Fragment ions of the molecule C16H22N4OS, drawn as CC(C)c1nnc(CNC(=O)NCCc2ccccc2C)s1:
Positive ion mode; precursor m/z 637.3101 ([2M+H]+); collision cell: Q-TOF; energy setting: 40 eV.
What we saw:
INTENSE (> 30 %): 158.0761 [C6H12N3S+], 159.0789
MODERATE (5–30 %): 244.0902
